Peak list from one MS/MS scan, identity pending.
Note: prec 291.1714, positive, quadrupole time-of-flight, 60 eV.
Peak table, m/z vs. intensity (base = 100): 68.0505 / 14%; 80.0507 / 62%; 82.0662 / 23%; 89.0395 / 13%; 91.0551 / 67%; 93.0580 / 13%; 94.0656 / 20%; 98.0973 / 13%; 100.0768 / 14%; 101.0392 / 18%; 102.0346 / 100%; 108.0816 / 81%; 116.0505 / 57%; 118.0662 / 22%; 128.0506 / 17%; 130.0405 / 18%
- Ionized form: [M+H]+
- Which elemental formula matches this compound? C16H22N2O3
- Suggested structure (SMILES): COCC1CC(OC)CN1CCOc1cccc(C#N)c1
